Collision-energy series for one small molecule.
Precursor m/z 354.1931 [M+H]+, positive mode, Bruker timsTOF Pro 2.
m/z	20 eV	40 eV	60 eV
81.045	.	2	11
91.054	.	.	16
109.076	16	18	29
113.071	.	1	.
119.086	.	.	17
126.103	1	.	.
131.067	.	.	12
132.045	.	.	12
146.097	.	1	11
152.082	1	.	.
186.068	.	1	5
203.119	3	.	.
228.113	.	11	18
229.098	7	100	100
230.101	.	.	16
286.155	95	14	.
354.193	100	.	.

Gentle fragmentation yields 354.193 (C19H24N5O2+) as the main ion, while stronger fragmentation makes 229.098 (C13H13N2O2+) the main ion.
Top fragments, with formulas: 286.155 C16H20N3O2+; 229.098 C13H13N2O2+; 228.113 C13H14N3O+; 119.086 C9H11+; 109.076 C6H9N2+; 91.054 C7H7+; 81.045 C4H5N2+
Based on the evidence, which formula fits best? C19H23N5O2
Elucidated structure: CC(C)c1cccc(-n2cc(O)c(C(=O)NCCCn3cccn3)n2)c1
